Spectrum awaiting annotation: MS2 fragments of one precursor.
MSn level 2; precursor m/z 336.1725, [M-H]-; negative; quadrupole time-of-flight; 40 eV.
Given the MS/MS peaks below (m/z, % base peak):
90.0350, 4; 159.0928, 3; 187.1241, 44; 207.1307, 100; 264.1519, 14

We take [M-H]-, so the intact neutral weighs 336.1725 + 1.0073 = 337.1798 Da.
Of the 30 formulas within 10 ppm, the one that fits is C17H24FN3O3 (-1.2 ppm, RDBE 7).
Subformula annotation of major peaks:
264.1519 C14H19FN3O-, loss of C3H4O2
207.1307 C12H16FN2-, loss of C5H7NO3
187.1241 C12H15N2-, loss of C5H8FNO3
159.0928 C10H11N2-, loss of C7H12FNO3
90.0350 C6H4N-, loss of C11H19FN2O3
We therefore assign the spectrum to CCN1CCN(c2ccc(C(=O)N(C)CCC(=O)O)cc2F)CC1, a compound of formula C17H24FN3O3.
